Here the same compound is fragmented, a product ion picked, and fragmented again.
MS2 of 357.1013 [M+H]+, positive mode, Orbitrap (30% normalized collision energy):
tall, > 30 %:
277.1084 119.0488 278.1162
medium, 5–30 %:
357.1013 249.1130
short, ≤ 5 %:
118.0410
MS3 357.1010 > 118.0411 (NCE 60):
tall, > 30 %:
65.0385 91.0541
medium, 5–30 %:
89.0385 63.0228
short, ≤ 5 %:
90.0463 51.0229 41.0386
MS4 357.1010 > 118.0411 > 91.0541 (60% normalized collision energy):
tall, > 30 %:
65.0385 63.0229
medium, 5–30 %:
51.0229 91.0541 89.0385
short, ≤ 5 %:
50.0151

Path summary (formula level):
C17H17N4O3S+ -(C9H11N4O2S)-> C8H6O+
What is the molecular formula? C17H16N4O3S
Output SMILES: CS(=O)(=O)Cc1ccc(C(=O)Nc2cccc(-c3ncn[nH]3)c2)cc1
